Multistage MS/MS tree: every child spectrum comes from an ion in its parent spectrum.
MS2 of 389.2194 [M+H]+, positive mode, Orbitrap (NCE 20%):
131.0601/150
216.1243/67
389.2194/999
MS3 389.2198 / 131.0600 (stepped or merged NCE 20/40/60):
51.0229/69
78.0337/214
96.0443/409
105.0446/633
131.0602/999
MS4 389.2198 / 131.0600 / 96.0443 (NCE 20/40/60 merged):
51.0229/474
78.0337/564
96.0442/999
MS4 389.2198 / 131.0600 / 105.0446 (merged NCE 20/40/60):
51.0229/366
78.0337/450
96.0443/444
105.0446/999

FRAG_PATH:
C21H25N8+, minus C13H18N6 gives C8H7N2+, minus C2H2 gives C6H5N2+
Deduce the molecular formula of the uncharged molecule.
C21H24N8
Inferred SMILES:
Cc1cc(C)n(-c2cc(N3CCN(Cc4cn5ccccc5n4)CC3)ncn2)n1
